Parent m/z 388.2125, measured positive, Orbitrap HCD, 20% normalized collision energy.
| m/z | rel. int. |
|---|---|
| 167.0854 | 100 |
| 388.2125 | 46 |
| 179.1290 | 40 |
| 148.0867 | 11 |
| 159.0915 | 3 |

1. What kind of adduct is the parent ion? [M+H]+
2. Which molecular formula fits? C23H25N5O
3. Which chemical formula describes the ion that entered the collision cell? C23H26N5O+
4. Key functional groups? urea; benzene ring
5. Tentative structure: Cc1ccc(N2CC(N(C)C(=O)NC(c3ccccc3)c3ccccc3)C2)nn1
